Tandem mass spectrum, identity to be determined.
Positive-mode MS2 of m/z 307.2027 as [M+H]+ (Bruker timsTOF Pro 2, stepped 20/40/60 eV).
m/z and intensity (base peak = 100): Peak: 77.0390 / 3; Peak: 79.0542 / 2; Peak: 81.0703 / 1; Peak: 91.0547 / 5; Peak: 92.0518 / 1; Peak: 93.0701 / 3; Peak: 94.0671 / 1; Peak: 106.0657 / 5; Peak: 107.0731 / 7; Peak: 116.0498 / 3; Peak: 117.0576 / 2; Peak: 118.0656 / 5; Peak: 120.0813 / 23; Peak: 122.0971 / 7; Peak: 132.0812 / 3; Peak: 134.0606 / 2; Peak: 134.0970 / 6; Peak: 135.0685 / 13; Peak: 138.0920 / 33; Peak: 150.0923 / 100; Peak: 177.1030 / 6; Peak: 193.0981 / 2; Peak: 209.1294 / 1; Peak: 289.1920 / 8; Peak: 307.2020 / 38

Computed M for [M+H]+: 307.2027 - 1.0073 = 306.1954
At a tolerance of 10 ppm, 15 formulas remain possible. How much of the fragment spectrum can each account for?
C17H26N2O3 +3.5 ppm, 99%
C15H23FN6 -4.6 ppm, 31%
C12H24F2N6O -8.3 ppm, 28%
C10H23FN8O2 +8.6 ppm, 29%
m/z 150.0923 fits C17H26N2O3 (as C9H12NO+) and rules out C15H23FN6.
Selected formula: C17H26N2O3 (error +3.5 ppm, RDBE 6).
Working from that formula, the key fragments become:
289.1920 C17H25N2O2+, loss of water (H2O)
150.0923 C9H12NO+, loss of C8H15NO2
138.0920 C8H12NO+, loss of C9H15NO2
135.0685 C8H9NO+, loss of C9H18NO2
120.0813 C8H10N+, loss of C9H17NO3
Fragment-to-structure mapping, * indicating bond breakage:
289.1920 *C1(CC(=O)NCc2c(C)cc(C)nc2OC)CCCCC1
150.0923 *Cc1c(C)cc(C)nc1OC
138.0920 *c1c(C)cc(C)nc1OC
135.0685 *c1c(C)cc(C)nc1OC
Formula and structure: C17H26N2O3; COc1nc(C)cc(C)c1CNC(=O)CC1(O)CCCCC1
